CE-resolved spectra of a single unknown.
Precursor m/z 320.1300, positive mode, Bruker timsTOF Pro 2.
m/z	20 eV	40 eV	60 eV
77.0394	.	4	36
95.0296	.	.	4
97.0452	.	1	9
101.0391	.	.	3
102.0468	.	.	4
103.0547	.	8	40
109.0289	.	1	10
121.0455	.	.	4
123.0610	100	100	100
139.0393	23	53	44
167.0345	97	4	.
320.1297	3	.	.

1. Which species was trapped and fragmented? [M+H]+
2. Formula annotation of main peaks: 167.0345 C8H7O4+; 139.0393 C7H7O3+; 123.0610 C8H8F+; 103.0547 C8H7+
3. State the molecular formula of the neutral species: C17H18FNO4
4. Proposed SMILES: c1coc(C)c(OCC(=O)N(C)Cc2ccc(F)cc2C)c1=O
